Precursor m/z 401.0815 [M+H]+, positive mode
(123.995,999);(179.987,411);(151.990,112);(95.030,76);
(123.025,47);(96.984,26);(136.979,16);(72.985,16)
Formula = C19H14ClFN4O3
Precursor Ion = C19H15ClFN4O3+
Fragments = 151.990 C7H3ClNO+; 123.995 C6H3ClN+; 95.030 C6H4F+
Rdbe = 14
Smiles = O=C(Nc1ccc(Cl)c(C(=O)NC2CC2)c1)c1noc(-c2cccc(F)c2)n1
Name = N-[4-chloro-3-(cyclopropylcarbamoyl)phenyl]-5-(3-fluorophenyl)-1,2,4-oxadiazole-3-carboxamide
Instrument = Bruker timsTOF Pro 2
Collision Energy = 60 eV
Ccs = 200.2
